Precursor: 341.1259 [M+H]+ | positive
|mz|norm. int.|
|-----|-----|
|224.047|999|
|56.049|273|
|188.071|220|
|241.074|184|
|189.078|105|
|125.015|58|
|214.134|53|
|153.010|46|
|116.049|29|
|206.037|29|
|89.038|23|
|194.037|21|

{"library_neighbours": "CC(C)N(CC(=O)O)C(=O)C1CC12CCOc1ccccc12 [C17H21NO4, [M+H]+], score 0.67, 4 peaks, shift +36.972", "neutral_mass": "340.1190", "formula": "C16H21ClN2O4", "fragments": "241.074 C11H14ClN2O2+; 224.047 C11H11ClNO2+; 188.071 C11H10NO2+; 125.015 C7H6Cl+; 56.049 C3H6N+", "diagnostic_ions": "125.015 = chlorobenzyl", "smiles": "CC(C)(C)OC(=O)NCCN1Cc2cc(Cl)ccc2OCC1=O", "instrument": "Orbitrap ID-X, MSn scans merged into one pseudo-MS2", "collision_energy": "stepped or merged NCE 20/30/40/60"}
